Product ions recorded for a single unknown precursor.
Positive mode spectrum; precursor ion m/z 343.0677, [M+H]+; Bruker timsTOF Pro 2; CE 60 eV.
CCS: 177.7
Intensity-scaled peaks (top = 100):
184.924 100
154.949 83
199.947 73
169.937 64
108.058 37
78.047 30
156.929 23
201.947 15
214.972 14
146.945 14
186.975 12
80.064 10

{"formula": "C14H19BrN2O3", "name": "1-(4-bromo-3,5-dimethoxybenzoyl)-1,4-diazepane", "smiles": "c1(OC)cc(C(=O)N2CCCNCC2)cc(OC)c1Br"}
